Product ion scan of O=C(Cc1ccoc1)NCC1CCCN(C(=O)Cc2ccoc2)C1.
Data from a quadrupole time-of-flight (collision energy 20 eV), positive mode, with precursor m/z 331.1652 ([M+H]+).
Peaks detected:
98.0968 35
109.0286 93
205.1343 152
206.1176 193
223.1446 999
331.1658 853
